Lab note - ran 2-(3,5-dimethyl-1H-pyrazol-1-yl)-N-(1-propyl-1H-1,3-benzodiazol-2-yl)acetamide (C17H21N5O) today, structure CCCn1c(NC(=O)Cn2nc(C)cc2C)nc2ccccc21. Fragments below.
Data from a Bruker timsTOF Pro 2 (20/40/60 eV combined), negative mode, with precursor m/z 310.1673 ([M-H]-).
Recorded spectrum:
**over 30%** 132.056 [C7H6N3-], 174.103 [C10H12N3-], 310.169 [C17H20N5O-]
**5 to 30%** 95.061 [C5H7N2-], 131.049, 268.118 [C14H14N5O-]
CCS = 180.2
